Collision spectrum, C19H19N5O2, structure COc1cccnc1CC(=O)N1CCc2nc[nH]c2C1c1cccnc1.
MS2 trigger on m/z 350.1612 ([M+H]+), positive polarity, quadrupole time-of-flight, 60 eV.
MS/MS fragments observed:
184.087;16 "C11H10N3+", 183.079;19, 182.072;8 "C11H8N3+", 169.063;11, 157.076;30 "C10H9N2+", 156.069;15 "C10H8N2+", 155.061;13 "C10H7N2+", 130.065;36, 128.050;10, 122.061;46 "C7H8NO+"
117.058;7 "C8H7N+", 92.050;100 "C6H6N+"
CCS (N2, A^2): 184.6
